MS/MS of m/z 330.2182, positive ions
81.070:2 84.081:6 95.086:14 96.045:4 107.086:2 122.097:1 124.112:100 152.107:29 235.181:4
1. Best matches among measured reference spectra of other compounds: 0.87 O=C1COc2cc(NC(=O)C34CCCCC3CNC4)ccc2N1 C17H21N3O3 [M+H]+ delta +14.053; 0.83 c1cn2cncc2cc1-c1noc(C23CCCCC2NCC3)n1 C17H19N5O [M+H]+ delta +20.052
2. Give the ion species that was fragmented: [M+H]+
3. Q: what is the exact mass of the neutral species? 329.2103
4. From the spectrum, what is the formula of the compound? C19H27N3O2
5. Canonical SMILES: O=C(N1CCC(Oc2ccccn2)CC1)C12CCCCC1CNC2
6. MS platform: Bruker timsTOF Pro 2
7. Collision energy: 40 eV
8. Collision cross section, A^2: 173.0
